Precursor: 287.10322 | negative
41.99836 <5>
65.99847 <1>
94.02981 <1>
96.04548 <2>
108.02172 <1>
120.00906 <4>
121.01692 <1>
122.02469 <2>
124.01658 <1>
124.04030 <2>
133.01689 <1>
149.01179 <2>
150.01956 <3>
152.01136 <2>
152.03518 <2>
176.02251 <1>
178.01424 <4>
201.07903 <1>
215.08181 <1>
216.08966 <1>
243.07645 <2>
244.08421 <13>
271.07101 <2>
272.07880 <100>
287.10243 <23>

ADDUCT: [M-H]-
FORMULA: C15H16N2O4
FRAGMENTS: 272.07880 C14H12N2O4-; 244.08421 C13H12N2O3-; 178.01424 C8H4NO4-; 120.00906 C6H2NO2-; 41.99836 CNO-
NP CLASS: Alkaloids / Anthranilic acid alkaloids / Benzodiazepine alkaloids
GROUPS: lactam; phenol; methoxy; benzene ring
NAME: Oxotomaymycin
SMILES: CC=C1CC2C(=O)Nc3cc(O)c(OC)cc3C(=O)N2C1
REPORTED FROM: Streptomyces achromogenes
INSTRUMENT: Orbitrap ID-X, MSn scans merged into one pseudo-MS2
COLLISION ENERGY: NCE 20/30/40/60 merged
